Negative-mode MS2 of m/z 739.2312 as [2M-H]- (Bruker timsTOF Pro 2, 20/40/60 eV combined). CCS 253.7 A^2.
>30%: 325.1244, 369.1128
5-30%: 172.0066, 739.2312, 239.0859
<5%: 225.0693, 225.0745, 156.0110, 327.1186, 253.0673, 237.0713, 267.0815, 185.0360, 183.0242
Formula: C16H22N2O6S
Top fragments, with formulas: 369.1128 C16H21N2O6S-, 239.0859 C11H15N2O2S-, 225.0693 C10H13N2O2S-, 172.0066 C6H6NO3S-
Molecular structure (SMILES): c1(N2CC(CC)OC3(CCOC3)C2)ccc(S(N)(=O)=O)cc1C(=O)O
Structure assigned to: 2-{7-ethyl-2,6-dioxa-9-azaspiro[4.5]decan-9-yl}-5-sulfamoylbenzoic acid
